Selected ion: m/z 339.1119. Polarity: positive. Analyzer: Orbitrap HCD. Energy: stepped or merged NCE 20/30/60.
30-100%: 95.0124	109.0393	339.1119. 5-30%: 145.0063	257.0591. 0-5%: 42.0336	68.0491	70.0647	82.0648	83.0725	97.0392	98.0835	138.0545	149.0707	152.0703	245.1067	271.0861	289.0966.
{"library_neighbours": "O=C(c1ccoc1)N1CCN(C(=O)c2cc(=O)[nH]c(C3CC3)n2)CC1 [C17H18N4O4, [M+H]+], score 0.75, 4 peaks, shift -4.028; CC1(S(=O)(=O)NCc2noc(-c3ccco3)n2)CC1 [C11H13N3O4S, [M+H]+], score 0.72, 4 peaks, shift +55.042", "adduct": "[M+H]+", "neutral_mass": "338.1049", "candidate_formulas": "C14H18N4O4S (-0.7 ppm), C10H22F3N2O3PS (+1.6 ppm), C15H19F4O2P (-3.7 ppm); 41 CHNOPSFCl formulas within 5 ppm", "formula": "C14H18N4O4S", "rdbe": "8", "smiles": "c1ccoc1C(=O)N1CCCN(S(=O)(=O)c2cnn(C)c2)CC1"}
